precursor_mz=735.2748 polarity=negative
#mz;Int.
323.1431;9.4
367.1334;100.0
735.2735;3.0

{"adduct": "[2M-H]-", "formula": "C17H24N2O5S", "groups": "carboxylic acid, amide, sulfonamide, benzene ring, piperidine", "smiles": "CC(C)(C(=O)O)C(=O)NCc1cccc(S(=O)(=O)N2CCCCC2)c1", "name": "2,2-dimethyl-2-({[3-(piperidine-1-sulfonyl)phenyl]methyl}carbamoyl)acetic acid", "instrument": "Bruker timsTOF Pro 2", "collision_energy": "20 eV", "ccs": "253.1"}
